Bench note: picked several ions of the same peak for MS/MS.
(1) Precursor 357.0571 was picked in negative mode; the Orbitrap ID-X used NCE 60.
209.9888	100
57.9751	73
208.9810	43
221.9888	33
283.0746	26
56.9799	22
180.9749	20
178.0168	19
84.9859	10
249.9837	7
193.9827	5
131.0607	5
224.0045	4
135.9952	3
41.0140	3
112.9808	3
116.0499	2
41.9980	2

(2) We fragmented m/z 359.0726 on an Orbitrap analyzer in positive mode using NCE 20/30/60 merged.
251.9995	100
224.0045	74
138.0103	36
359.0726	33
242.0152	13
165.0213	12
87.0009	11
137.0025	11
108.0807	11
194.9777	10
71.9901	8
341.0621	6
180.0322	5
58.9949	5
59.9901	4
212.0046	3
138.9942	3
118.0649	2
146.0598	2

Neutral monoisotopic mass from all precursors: 358.0644 from 357.0571 as [M-H]-; 358.0653 from 359.0726 as [M+H]+.
formula: C17H15ClN4OS
fragments: from the [M-H]- precursor, 221.9888 C9H5ClN3S-; 209.9888 C8H5ClN3S-; 178.0168 C8H5ClN3-; 57.9751 CNS-; 56.9799 C2HS-
smiles: c1(NC(=O)CSc2n[nH]c(-c3ccc(Cl)cc3)n2)ccccc1C
name: 2-{[3-(4-chlorophenyl)-1H-1,2,4-triazol-5-yl]sulfanyl}-N-(2-methylphenyl)acetamide
